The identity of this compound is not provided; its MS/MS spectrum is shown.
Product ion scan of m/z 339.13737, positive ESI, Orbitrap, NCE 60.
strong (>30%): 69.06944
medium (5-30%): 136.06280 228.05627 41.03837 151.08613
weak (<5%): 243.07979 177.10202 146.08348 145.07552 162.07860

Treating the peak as [M+H]+ leaves a neutral of 339.13737 - 1.0073 = 338.1301 Da.
Elemental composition C16H22N2O4S (+0.2 ppm, RDBE 7), picked from 34 formulas within 5 ppm.
Going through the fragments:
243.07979 C10H15N2O3S+, loss of C6H8O
228.05627 C9H12N2O3S+, loss of C7H11O
177.10202 C10H13N2O+, loss of C6H10O3S
151.08613 C8H11N2O+, loss of C8H12O3S
136.06280 C7H8N2O+, loss of C9H15O3S
69.06944 C5H9+, loss of C11H14N2O4S
41.03837 C3H5+, loss of C13H18N2O4S
Structural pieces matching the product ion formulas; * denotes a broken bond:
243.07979 *Nc1cc(N2CCCS2(=O)=O)ccc1OC
228.05627 *Nc1cc(N2CCCS2(=O)=O)ccc1O*
69.06944 *C1CCCC1
The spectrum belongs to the C16H22N2O4S compound COc1ccc(N2CCCS2(=O)=O)cc1NC(=O)C1CCCC1.
